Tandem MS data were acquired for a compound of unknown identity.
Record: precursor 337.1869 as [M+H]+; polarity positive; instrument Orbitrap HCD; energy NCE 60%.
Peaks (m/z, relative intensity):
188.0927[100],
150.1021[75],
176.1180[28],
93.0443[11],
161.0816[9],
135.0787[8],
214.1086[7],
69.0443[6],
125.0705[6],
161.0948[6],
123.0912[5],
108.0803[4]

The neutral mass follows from [M+H]+ as 337.1869 - 1.0073 = 336.1796 Da.
Accurate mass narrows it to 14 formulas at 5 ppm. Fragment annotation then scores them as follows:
C16H24N4O4 -0.4 ppm, 62%
C10H25N8O3P +2.7 ppm, 48%
C17H25FN4S +3.7 ppm, 57%
C17H20N8 -4.4 ppm, 98%
Most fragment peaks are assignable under C17H20N8, so it is kept (-4.4 ppm, RDBE 12).
So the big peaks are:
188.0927 C9H10N5+, loss of C8H11N3
176.1180 C10H14N3+, loss of C7H7N5
161.0816 C8H9N4+, loss of C9H12N4
150.1021 C8H12N3+, loss of C9H9N5
93.0443 C5H5N2+, loss of C12H16N6
Rough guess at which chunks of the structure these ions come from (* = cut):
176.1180 *CCN(CC*)c1ncc(CC)cn1
93.0443 *Cc1cnc(*)nc1
Correct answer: CCc1cnc(N2CCN(c3cc(-n4cccn4)ncn3)CC2)nc1 with formula C17H20N8
